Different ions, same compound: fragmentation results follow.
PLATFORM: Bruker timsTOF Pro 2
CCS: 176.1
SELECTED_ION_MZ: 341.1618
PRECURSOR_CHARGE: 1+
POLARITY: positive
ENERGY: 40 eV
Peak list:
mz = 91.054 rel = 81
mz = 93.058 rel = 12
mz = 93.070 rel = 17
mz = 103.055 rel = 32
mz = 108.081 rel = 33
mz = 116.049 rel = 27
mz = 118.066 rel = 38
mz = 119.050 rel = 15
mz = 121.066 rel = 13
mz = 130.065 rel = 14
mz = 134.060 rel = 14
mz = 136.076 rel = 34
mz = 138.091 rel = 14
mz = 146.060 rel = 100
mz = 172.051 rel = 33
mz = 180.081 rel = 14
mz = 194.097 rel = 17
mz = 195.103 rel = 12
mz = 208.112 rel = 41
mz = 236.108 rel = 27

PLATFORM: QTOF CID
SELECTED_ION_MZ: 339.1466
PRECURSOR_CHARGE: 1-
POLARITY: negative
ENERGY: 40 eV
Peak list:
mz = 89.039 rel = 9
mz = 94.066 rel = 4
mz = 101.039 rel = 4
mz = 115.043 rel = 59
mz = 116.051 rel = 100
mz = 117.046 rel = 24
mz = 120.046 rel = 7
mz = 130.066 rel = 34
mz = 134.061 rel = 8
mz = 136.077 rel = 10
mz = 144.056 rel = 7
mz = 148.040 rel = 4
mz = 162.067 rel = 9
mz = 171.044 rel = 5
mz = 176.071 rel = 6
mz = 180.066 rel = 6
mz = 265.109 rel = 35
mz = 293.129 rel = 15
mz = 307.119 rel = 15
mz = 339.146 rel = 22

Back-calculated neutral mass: 340.1545 from 341.1618 as [M+H]+, 340.1539 from 339.1466 as [M-H]-.
Which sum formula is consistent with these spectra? C18H20N4O3. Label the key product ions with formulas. from the [M+H]+ precursor, 146.060 C9H8NO+; 136.076 C8H10NO+; 118.066 C8H8N+; 108.081 C7H10N+; 91.054 C7H7+. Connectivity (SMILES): COC(=O)C1CC12CCN(C(=O)c1nn[nH]c1-c1ccccc1)CC2.
